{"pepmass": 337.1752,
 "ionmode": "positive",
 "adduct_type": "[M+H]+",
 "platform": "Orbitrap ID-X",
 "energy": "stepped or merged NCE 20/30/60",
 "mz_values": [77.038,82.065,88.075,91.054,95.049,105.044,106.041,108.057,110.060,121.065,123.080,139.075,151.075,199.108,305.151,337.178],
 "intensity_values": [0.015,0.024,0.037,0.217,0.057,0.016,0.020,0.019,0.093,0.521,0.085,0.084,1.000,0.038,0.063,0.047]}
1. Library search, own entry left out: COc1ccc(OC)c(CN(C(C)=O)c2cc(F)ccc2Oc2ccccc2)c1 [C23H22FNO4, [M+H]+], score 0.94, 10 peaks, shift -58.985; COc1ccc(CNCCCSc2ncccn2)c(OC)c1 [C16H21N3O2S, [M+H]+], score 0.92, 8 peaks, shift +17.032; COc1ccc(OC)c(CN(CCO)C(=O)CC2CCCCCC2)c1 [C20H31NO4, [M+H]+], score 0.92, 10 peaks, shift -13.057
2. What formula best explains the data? C17H24N2O5
3. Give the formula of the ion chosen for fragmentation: C17H25N2O5+
4. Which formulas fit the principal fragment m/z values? 151.075 C9H11O2+; 123.080 C8H11O+; 121.065 C8H9O+; 110.060 C6H8NO+; 91.054 C7H7+
5. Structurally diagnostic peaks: 91.054 = benzyl/tropylium
6. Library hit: N-(2,5-DIMETHOXYBENZYL)-1-(2-METHOXYETHYL)-5-OXO-3-PYRROLIDINECARBOXAMIDE
7. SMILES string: COCCN1CC(C(=O)NCc2cc(OC)ccc2OC)CC1=O
